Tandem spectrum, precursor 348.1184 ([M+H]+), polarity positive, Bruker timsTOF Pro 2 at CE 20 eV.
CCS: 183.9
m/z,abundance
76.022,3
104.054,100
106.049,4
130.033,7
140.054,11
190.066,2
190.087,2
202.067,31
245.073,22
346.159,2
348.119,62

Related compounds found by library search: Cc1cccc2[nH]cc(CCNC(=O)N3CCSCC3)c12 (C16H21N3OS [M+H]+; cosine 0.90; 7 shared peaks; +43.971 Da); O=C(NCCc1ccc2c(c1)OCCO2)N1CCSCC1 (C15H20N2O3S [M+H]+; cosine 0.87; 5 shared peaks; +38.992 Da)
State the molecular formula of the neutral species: C17H18FN3O2S
Which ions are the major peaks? 245.073 C13H10FN2O2+; 202.067 C12H9FNO+; 104.054 C4H10NS+; 76.022 C2H6NS+
Compute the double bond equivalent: 10
Suggested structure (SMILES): O=C(NCc1cccnc1Oc1cccc(F)c1)N1CCSCC1
